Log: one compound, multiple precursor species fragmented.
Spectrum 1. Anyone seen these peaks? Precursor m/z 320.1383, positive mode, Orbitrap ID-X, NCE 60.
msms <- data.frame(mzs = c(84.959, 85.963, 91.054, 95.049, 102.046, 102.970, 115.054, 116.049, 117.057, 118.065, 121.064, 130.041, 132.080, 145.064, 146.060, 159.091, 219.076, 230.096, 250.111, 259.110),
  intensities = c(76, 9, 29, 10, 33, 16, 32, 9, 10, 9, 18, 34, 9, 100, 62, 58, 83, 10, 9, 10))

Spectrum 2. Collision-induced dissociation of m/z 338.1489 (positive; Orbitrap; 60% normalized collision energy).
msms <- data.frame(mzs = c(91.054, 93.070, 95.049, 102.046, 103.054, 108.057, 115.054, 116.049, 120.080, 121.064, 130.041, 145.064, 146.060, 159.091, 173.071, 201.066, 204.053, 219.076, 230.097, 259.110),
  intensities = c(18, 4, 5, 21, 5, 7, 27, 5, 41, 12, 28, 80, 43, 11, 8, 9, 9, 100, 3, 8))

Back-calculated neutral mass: 337.1416 from 320.1383 as [M+H-H2O]+; 337.1416 from 338.1489 as [M+H]+.
Give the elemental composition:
C19H19N3O3
Give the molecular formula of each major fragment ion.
from the [M+H]+ precursor, 146.060 C9H8NO+; 121.064 C8H9O+; 120.080 C8H10N+; 102.046 C8H6+; 91.054 C7H7+
Resolved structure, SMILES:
COc1cccc(-c2cc(C(=O)Nc3cc(CO)ccc3C)[nH]n2)c1
